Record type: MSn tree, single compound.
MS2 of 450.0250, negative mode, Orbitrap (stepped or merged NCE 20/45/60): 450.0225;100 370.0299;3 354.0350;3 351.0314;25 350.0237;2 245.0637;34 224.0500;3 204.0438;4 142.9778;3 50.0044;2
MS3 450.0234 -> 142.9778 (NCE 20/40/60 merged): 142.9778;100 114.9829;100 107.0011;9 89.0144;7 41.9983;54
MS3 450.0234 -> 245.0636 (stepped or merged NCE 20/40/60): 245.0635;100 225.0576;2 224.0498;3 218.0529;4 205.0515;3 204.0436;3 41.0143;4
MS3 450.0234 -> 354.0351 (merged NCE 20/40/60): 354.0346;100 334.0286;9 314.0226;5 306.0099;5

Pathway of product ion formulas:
C18H11ClF2N5O3S- -(C6H4ClNO3S)-> C12H7F2N4-
adduct: [M-H]-
formula: C18H12ClF2N5O3S
smiles: COc1ncc(Cl)cc1S(=O)(=O)Nc1ccc(F)c(C#Cc2cnc(N)nc2)c1F
name: GCN2iB
